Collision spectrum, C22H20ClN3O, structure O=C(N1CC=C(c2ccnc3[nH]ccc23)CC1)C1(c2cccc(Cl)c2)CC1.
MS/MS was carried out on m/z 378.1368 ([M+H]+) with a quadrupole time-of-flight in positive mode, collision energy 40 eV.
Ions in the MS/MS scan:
115.0547/34.7 = C9H7+|116.0625/34.6 = C9H8+|119.0612/18.5 = C7H7N2+|132.0692/8.5|137.0160/13.0 = C8H6Cl+|145.0765/7.3 = C9H9N2+|151.0315/100.0 = C9H8Cl+|157.0771/10.5|171.0924/63.6 = C11H11N2+|183.0917/11.5 = C12H11N2+|184.0894/15.4|198.1033/25.0 = C12H12N3+|199.1109/90.9|212.1187/14.9 = C13H14N3+|378.1372/40.3 = C22H21ClN3O+
